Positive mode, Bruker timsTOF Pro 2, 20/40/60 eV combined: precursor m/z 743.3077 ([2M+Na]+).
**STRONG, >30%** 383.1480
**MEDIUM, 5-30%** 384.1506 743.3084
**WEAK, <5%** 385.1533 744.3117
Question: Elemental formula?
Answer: C21H20N4O2
